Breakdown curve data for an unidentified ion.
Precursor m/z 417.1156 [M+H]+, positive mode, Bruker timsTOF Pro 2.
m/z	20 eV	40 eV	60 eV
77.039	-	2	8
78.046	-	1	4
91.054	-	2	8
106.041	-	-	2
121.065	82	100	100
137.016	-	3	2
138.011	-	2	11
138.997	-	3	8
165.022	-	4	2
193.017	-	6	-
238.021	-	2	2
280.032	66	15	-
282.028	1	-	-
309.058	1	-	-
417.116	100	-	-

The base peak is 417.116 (C20H22ClN4O2S+) when the collision energy is low and 121.065 (C8H9O+) when it is high.
- Peak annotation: 280.032 C12H11ClN3OS+, 121.065 C8H9O+
- Formula: C20H21ClN4O2S
- What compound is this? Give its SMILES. CCn1c(SCC(=O)NCc2ccc(OC)cc2)nnc1-c1ccc(Cl)cc1
